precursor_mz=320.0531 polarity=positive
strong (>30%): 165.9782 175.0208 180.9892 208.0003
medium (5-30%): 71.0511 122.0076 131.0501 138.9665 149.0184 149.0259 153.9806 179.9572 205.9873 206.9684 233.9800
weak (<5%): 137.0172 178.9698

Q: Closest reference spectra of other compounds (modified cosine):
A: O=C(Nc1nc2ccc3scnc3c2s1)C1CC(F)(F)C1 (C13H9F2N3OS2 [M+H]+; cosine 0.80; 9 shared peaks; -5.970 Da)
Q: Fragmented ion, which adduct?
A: [M+H]+
Q: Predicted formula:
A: C14H13N3O2S2
Q: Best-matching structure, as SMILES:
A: O=C(CC1CCCO1)Nc1nc2ccc3scnc3c2s1
Q: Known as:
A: N-{3,10-dithia-5,12-diazatricyclo[7.3.0.0,2,6]dodeca-1(9),2(6),4,7,11-pentaen-4-yl}-2-(oxolan-2-yl)acetamide
Q: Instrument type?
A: Bruker timsTOF Pro 2
Q: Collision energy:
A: 60 eV
Q: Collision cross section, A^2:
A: 170.3
